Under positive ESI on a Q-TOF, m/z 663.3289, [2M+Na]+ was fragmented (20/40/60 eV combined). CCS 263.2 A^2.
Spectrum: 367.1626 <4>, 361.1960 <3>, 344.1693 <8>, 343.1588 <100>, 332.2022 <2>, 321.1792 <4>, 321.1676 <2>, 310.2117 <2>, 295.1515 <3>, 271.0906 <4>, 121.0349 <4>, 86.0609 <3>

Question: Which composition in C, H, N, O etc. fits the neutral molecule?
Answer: C18H22F2N2O
Question: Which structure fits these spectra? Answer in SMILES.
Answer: O=C1CCC(NC2CC(c3cc(F)cc(F)c3)C2)C2(CCC2)N1
